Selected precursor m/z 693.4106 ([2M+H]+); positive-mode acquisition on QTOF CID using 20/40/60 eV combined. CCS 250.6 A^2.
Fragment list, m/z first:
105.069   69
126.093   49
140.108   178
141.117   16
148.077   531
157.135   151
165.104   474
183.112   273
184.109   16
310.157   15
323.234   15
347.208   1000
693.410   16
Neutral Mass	346.2005
Precursor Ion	C36H53N8O6+
Fragments	347.208 C18H27N4O3+; 183.112 C9H15N2O2+; 165.104 C9H13N2O+; 157.135 C8H17N2O+; 148.077 C9H10NO+; 140.108 C8H14NO+; 126.093 C7H12NO+; 105.069 C8H9+
Formula	C18H26N4O3
Groups	amide; urea; benzene ring
Smiles	CNC(=O)C1CCC(NC(=O)NCc2ccc(CC(N)=O)cc2)CC1
